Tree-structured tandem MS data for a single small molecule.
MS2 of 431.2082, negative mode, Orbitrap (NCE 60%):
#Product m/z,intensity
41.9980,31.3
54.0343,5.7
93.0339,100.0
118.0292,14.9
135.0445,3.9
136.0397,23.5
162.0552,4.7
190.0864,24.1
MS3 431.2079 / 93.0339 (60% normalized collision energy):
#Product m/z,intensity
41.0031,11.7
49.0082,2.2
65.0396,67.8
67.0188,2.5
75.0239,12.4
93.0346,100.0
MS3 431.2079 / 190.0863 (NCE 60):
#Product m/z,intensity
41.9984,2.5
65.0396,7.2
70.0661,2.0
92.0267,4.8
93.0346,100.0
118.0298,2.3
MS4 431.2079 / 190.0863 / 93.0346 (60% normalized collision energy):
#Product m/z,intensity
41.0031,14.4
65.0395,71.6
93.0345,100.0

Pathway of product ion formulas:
C25H27N4O3-, minus C19H22N4O2 gives C6H5O-
C25H27N4O3-, minus C14H15N3O gives C11H12NO2-, minus C5H7NO gives C6H5O-
Q: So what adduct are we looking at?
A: [M-H]-
Q: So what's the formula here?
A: C25H28N4O3
Q: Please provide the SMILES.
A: COc1ccccc1C(=O)NC1CCN(C(=O)c2cc(-c3ccc(C)cc3C)n[nH]2)CC1
